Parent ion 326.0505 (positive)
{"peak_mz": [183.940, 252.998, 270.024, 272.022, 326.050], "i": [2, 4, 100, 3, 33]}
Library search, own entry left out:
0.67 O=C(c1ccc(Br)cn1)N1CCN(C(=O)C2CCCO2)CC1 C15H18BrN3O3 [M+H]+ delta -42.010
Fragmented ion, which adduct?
[M+H]+
Which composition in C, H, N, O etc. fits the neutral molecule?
C13H16BrN3O2
Fragmentation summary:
270.024 C10H13BrN3O+; 252.998 C10H10BrN2O+
What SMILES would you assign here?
C(C)C(=O)N1CCC(NC(=O)c2ccncc2Br)C1
Instrument:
Bruker timsTOF Pro 2
CE:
20 eV
Collision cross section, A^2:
165.7
